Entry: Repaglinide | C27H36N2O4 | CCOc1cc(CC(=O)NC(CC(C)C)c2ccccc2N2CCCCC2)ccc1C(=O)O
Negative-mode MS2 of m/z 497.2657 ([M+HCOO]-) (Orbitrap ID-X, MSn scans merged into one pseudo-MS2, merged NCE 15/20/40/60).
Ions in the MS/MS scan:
92.026=4(C6H4O-)  106.042=54(C7H6O-)  107.050=95(C7H7O-)  121.029=17(C7H5O2-)  135.081=100(C9H11O-)  379.237=21(C24H31N2O2-)  407.268=45(C26H35N2O2-)  451.258=87(C27H35N2O4-)
